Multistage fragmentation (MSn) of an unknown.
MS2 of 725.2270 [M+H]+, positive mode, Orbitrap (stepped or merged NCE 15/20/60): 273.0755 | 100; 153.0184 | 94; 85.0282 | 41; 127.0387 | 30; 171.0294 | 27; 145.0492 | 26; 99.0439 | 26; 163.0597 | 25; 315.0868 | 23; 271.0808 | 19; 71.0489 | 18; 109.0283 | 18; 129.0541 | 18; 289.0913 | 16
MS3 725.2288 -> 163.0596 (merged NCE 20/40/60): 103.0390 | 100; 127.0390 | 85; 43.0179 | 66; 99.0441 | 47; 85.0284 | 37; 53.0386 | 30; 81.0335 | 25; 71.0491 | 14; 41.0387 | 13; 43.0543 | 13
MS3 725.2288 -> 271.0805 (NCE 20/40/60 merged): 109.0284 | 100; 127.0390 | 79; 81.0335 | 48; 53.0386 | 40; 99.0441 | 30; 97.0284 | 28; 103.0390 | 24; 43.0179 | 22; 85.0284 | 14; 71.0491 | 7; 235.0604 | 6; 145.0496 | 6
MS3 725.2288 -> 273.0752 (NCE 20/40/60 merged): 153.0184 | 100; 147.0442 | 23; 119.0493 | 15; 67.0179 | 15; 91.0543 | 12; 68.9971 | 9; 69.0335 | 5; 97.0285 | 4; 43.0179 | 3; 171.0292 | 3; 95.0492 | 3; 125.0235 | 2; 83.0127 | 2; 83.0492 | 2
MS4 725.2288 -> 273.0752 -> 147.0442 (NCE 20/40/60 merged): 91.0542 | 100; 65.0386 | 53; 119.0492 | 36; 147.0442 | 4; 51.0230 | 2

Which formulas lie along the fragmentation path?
C33H41O18+ -(C27H30O13)-> C6H11O5+
C33H41O18+ -(C21H26O11)-> C12H15O7+
C33H41O18+ -(C18H28O13)-> C15H13O5+ -(C6H6O3)-> C9H7O2+
Formula: C33H40O18
Smiles: CC1OC(OC2C(Oc3cc(O)c4c(c3)OC(c3ccc(O)cc3)CC4=O)OC(COC(=O)CC(C)(O)CC(=O)O)C(O)C2O)C(O)C(O)C1O
Name: Melitidin
Reported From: Citrus reticulata, Citrus deliciosa
